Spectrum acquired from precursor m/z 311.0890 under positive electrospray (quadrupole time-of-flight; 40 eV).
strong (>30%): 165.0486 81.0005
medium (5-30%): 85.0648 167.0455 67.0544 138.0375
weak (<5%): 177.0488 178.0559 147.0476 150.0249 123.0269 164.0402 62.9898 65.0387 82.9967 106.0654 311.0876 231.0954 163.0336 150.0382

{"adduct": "[M+H]+", "formula": "C14H18N2O2S2", "smiles": "C1(C(C)Nc2nc3cc(C)ccc3s2)(S(C)(=O)=O)CC1"}
